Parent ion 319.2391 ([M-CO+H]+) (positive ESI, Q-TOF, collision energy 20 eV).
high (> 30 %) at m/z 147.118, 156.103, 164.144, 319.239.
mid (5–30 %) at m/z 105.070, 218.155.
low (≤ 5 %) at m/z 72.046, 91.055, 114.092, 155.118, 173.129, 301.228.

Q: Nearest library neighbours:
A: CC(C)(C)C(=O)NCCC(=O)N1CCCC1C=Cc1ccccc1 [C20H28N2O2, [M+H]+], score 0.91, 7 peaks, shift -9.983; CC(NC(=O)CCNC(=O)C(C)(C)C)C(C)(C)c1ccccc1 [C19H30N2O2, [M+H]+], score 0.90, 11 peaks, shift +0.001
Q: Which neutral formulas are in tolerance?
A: C17H31FN2O4 (-0.1 ppm), C20H30N2O3 (+3.2 ppm), C20H30F4 (-4.7 ppm), C15H31ClN6O (+5.6 ppm); 19 CHNOPSFCl formulas within 10 ppm
Q: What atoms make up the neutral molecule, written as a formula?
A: C20H30N2O3
Q: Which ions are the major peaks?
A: 218.155 C14H20NO+, 164.144 C11H18N+, 156.103 C8H14NO2+, 147.118 C11H15+, 105.070 C8H9+
Q: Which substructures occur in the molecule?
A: amide; methoxy; benzene ring; pyrrolidine
Q: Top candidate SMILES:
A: CCCC(=O)N1CCCC1C(=O)NCC(C)(C)c1ccc(OC)cc1
